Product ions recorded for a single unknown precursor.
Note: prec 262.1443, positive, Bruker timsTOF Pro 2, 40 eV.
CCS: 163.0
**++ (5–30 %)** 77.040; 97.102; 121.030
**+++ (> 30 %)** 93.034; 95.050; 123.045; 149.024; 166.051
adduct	[M+H]+
formula	C15H19NO3
groups	amide; benzene ring
smiles	CC1(C)CCCC1NC(=O)c1ccc2c(c1)OCO2
